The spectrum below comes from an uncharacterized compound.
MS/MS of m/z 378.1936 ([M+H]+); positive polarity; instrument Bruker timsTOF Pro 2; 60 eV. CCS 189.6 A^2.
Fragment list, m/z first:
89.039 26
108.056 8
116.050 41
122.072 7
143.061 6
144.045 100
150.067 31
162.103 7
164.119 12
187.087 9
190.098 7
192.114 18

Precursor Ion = C21H24N5O2+
Fragments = 150.067 C7H8N3O+; 144.045 C9H6NO+; 116.050 C8H6N+
Formula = C21H23N5O2
Rdbe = 13
Smiles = O=C(c1cc2ccccc2[nH]1)N1CCOC(c2ccnc(N3CCCC3)n2)C1
